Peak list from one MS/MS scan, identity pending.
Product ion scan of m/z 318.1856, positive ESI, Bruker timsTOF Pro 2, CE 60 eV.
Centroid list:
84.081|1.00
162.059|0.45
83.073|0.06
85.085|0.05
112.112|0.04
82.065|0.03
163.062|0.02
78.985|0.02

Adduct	[M+H]+
Fragments	162.059 C6H12NO2S+; 112.112 C7H14N+; 84.081 C5H10N+; 83.073 C5H9N+; 82.065 C5H8N+
Formula	C14H27N3O3S
Smiles	CC(N)C1CCCN(C(=O)C2CCCCN2S(C)(=O)=O)C1
